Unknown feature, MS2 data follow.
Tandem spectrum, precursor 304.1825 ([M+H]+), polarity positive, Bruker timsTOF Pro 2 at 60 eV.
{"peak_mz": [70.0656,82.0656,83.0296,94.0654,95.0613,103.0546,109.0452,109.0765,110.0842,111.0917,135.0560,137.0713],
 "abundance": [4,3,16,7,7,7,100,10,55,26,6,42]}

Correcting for [M+H]+, the parent compound comes out at 304.1825 - 1.0073 = 303.1752 Da.
Elemental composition C17H22FN3O (+1.8 ppm, RDBE 8), picked from 16 formulas within 10 ppm.
Main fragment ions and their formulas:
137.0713 C7H9N2O+, loss of C10H14FN
135.0560 C7H7N2O+, loss of C10H16FN
111.0917 C6H11N2+, loss of C11H12FNO
110.0842 C6H10N2+, loss of C11H13FNO
109.0765 C6H9N2+, loss of C11H14FNO
109.0452 C7H6F+, loss of C10H17N3O; fluorobenzyl
103.0546 C8H7+, loss of C9H16FN3O
94.0654 C6H8N+, loss of C11H15FN2O
70.0656 C4H8N+, loss of C13H15FN2O
Pretty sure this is Cc1nn(C)c(C)c1C(=O)NCC(C)(C)c1ccccc1F - formula checks out as C17H22FN3O.
